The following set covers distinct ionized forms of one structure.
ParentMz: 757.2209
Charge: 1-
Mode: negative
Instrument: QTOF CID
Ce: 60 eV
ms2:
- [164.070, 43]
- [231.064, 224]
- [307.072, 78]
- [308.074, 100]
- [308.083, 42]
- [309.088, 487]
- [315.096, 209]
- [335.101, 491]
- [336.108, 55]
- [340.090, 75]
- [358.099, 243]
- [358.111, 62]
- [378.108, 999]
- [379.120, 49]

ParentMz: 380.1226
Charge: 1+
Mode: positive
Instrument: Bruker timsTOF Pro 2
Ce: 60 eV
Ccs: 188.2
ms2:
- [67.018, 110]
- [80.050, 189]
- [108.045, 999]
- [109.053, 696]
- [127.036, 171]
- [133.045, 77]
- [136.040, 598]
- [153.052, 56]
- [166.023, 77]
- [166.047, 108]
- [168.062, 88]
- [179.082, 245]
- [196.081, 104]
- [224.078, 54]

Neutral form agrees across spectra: 379.1141 from 757.2209 as [2M-H]-, 379.1153 from 380.1226 as [M+H]+.
FORMULA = C18H16F3N3O3
FRAGMENTS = from the [2M-H]- precursor, 378.108 C18H15F3N3O3-; 335.101 C17H14F3N2O2-
SMILES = Cc1cc(C(=O)N2CCNC(=O)C2c2ccc(C(F)(F)F)cc2)cc(O)n1
